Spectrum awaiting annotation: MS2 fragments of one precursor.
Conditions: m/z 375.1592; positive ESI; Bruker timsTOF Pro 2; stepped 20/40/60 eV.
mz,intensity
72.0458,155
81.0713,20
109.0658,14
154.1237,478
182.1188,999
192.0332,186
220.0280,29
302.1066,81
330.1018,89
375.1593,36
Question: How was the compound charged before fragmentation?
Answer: [M+H]+
Question: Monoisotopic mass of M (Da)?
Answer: 374.1510
Question: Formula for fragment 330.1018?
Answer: C17H17ClN3O2+
Question: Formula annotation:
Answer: C19H23ClN4O2
Question: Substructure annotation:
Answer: amide, benzene ring, pyrazole, aryl chloride
Question: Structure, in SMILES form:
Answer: CN(C)C(=O)C1CCC(C(=O)Nc2ccc(Cl)cc2-n2cccn2)CC1
